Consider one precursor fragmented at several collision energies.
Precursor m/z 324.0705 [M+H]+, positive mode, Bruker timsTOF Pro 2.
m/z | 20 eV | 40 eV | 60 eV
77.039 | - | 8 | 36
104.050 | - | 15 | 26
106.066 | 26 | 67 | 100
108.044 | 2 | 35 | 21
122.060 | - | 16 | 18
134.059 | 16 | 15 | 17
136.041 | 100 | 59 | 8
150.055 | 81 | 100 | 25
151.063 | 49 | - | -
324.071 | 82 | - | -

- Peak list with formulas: 151.063 C8H9NO2+, 150.055 C8H8NO2+, 134.059 C8H8NO+, 122.060 C7H8NO+, 108.044 C6H6NO+, 106.066 C7H8N+, 104.050 C7H6N+, 77.039 C6H5+
- Empirical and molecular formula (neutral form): C15H14FNO4S
- Compound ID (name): 4-(5-fluoro-2-methylbenzenesulfonamido)-3-methylbenzoic acid
- SMILES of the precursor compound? Cc1cc(C(=O)O)ccc1NS(=O)(=O)c1cc(F)ccc1C
